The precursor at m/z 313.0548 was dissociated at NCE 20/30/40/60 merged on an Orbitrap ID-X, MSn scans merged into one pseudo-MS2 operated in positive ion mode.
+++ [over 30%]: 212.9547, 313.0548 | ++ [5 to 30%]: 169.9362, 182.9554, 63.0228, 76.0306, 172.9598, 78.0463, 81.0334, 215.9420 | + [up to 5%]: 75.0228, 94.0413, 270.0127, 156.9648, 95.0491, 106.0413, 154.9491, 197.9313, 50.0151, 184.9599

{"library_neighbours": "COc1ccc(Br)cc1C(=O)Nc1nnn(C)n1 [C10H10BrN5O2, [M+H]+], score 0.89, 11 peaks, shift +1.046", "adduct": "[M+H]+", "formula": "C13H17BrN2O2", "precursor_ion": "C13H18BrN2O2+", "fragments": "212.9547 C8H6BrO2+; 172.9598 C6H6BrO+; 169.9362 C6H3BrO+; 81.0334 C5H5O+; 78.0463 C6H6+; 76.0306 C6H4+; 75.0228 C6H3+", "smiles": "COc1ccc(Br)cc1C(=O)N1CCN(C)CC1", "name": "1-(5-bromo-2-methoxybenzoyl)-4-methylpiperazine"}
